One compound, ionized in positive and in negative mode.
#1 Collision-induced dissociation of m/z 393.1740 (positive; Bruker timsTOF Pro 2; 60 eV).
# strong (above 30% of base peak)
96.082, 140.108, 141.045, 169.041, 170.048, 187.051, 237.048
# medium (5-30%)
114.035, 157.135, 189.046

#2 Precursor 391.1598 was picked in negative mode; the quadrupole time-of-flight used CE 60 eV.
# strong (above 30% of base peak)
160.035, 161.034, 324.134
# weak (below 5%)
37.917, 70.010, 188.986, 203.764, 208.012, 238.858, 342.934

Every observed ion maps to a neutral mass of 392.1667 from 393.1740 as [M+H]+, 392.1671 from 391.1598 as [M-H]-.
formula: C19H22F2N4O3
fragments: from the [M+H]+ precursor, 237.048 C11H7F2N2O2+; 157.135 C8H17N2O+; 140.108 C8H14NO+; 96.082 C6H10N+
smiles: NC(=O)CCC1CCCN(C(=O)c2c[nH]nc2-c2cccc(OC(F)F)c2)C1
